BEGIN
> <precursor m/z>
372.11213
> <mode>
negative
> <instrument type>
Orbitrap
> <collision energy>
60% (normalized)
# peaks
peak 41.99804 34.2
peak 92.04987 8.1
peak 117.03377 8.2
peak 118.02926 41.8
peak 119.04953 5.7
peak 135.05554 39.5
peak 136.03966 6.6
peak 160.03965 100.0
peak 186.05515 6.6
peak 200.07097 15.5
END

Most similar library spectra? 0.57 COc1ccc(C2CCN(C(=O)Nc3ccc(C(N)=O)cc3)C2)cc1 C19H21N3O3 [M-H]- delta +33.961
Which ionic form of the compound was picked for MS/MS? [M+Cl]-
Formula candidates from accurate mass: C19H19N3O3 (+0.3 ppm), C9H17F2N9O3 (+1.4 ppm), C14H28ClN3S2 (+4.2 ppm); 25 CHNOPSFCl formulas within 5 ppm
Which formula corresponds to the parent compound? C19H19N3O3
Ion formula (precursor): C19H19ClN3O3-
Diagnostic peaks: 41.99804 = cyanate
How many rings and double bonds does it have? 12
Structure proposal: Cc1ccc(C(=O)NCCCNc2cc(=O)oc3ccccc23)cn1
